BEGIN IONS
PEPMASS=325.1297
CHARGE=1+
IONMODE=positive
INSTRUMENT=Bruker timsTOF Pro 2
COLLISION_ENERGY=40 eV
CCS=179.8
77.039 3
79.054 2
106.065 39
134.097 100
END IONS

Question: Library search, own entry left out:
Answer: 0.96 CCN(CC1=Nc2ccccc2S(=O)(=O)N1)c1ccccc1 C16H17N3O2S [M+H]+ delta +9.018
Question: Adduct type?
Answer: [M+H]+
Question: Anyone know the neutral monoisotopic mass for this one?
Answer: 324.1222
Question: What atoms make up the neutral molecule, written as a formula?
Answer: C17H16N4O3
Question: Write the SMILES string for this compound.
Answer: CCN(Cc1nc(-c2cccc([N+](=O)[O-])c2)no1)c1ccccc1
